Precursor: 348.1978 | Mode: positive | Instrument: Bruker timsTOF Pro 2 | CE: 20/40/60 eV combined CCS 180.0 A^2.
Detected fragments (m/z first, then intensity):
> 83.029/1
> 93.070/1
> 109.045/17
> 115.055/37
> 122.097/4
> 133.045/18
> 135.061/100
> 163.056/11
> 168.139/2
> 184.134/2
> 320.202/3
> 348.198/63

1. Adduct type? [M+H]+
2. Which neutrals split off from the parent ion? CO (carbon monoxide) to 320.202
3. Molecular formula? C20H26FNO3
4. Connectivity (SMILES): CCOC1CC(O)C12CCN(C(=O)C1(c3ccccc3F)CC1)CC2
5. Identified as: 3-ethoxy-7-[1-(2-fluorophenyl)cyclopropanecarbonyl]-7-azaspiro[3.5]nonan-1-ol
